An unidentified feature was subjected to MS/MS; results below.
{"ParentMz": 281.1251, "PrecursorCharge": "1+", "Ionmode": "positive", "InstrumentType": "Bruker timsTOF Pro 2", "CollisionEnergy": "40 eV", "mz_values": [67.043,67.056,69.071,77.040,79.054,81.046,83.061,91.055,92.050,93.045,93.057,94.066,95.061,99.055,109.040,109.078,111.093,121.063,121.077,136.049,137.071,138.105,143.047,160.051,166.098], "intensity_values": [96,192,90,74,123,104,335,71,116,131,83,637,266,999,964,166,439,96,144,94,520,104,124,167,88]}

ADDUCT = [M+H]+
FRAGMENTS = 137.071 C7H9N2O+, 109.040 C5H5N2O+, 99.055 C4H7N2O+
FORMULA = C12H16N4O4
RDBE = 7
SMILES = COCc1nn(Cc2nc(C3CCCC3)no2)c(=O)o1
